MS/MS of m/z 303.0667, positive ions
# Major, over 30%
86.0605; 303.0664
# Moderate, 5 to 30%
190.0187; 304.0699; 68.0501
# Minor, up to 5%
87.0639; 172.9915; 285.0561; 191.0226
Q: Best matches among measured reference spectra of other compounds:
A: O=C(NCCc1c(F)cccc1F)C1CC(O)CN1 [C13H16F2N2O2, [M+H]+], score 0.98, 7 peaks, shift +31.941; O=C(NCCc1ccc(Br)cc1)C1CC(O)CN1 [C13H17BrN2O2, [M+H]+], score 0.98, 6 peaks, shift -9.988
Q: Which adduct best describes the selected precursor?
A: [M+H]+
Q: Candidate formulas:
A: C13H16Cl2N2O2 (+1.8 ppm), C15H12FN2O2P (-8.7 ppm), C13H19O2PS2 (+10.0 ppm); 66 CHNOPSFCl formulas within 10 ppm
Q: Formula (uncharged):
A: C13H16Cl2N2O2
Q: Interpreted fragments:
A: 190.0187 C8H10Cl2N+, 172.9915 C8H7Cl2+, 86.0605 C4H8NO+, 68.0501 C4H6N+
Q: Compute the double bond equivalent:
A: 6
Q: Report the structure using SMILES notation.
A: O=C(NCCc1cccc(Cl)c1Cl)C1CC(O)CN1
Q: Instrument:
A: Bruker timsTOF Pro 2
Q: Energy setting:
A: 20 eV
Q: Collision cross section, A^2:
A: 163.2
